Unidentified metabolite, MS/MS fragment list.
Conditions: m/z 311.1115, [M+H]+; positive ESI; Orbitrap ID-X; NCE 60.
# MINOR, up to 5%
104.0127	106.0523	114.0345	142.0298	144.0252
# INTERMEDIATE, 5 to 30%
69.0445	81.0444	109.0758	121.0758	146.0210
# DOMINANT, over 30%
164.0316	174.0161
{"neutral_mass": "310.1041", "precursor_ion": "C14H14F3N4O+", "fragments": "174.0161 C7H3F3NO+, 146.0210 C6H3F3N+, 109.0758 C6H9N2+, 81.0444 C4H5N2+, 69.0445 C3H5N2+", "formula": "C14H13F3N4O", "rdbe": "9", "groups": "amide; pyridine; imidazole; trifluoromethyl", "smiles": "O=C(c1ccc(C(F)(F)F)nc1)N1CC(Cn2ccnc2)C1"}
